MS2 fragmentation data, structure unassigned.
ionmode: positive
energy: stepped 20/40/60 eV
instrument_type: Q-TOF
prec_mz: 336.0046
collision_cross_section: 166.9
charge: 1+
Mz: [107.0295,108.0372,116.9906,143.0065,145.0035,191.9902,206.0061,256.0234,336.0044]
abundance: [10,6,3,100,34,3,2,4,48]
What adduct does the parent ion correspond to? [M+H]+. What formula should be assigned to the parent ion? C11H12ClFN3O2S2+. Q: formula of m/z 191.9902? C4H6N3O2S2+. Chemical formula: C11H11ClFN3O2S2. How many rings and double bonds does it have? 7. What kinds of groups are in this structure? aniline nitrogen; sulfonamide; benzene ring; thiazole; aryl fluoride; aryl chloride. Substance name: 2-{[(2-chloro-6-fluorophenyl)methyl](methyl)amino}-1,3-thiazole-5-sulfonamide. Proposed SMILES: CN(Cc1c(F)cccc1Cl)c1ncc(S(N)(=O)=O)s1.
